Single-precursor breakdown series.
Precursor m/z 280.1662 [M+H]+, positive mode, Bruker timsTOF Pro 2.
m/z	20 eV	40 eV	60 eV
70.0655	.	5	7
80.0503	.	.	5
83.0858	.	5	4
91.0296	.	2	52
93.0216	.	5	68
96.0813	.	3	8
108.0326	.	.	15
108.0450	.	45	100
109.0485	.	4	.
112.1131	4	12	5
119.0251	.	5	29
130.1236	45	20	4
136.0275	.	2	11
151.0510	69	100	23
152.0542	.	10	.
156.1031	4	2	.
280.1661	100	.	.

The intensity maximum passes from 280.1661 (C14H22N3O3+) at low energy to 108.0450 (C6H6NO+) at high energy.
Fragmentation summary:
151.0510 C7H7N2O2+; 136.0275 C6H4N2O2+; 130.1236 C7H16NO+; 119.0251 C6H3N2O+; 112.1131 C7H14N+; 108.0450 C6H6NO+; 108.0326 C5H4N2O+; 93.0216 C5H3NO+
Molecular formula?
C14H21N3O3
Which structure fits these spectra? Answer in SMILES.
COc1cccc(NC(=O)N2CCC(C)(CO)CC2)n1
Compound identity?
4-(hydroxymethyl)-N-(6-methoxypyridin-2-yl)-4-methylpiperidine-1-carboxamide
